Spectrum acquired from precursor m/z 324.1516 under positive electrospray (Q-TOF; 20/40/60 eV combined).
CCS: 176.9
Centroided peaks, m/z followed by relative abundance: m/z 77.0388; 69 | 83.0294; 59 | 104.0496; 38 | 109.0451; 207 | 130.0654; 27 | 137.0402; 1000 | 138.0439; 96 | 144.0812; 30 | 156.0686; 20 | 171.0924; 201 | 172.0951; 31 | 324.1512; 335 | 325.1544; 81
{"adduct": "[M+H]+", "formula": "C19H18FN3O", "groups": "amide; benzene ring; pyrazole; aryl fluoride", "smiles": "c1cccc(-n2cc(CCNC(=O)c3ccc(C)cc3F)cn2)c1"}
